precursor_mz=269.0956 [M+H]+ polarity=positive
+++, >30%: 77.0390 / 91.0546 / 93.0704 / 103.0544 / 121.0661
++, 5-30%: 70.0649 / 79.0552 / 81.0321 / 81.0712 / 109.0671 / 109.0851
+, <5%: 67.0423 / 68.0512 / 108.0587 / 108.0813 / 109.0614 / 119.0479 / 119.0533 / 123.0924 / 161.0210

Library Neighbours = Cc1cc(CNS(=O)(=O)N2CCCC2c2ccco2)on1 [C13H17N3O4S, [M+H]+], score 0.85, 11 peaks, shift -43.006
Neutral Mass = 268.0882
Formula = C12H16N2O3S
Groups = nitrile, sulfonamide, pyrrolidine, furan
Smiles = N#CCCCS(=O)(=O)N1CCCC1c1ccco1
Instrument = Bruker timsTOF Pro 2
Collision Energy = 40 eV
Ccs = 150.9
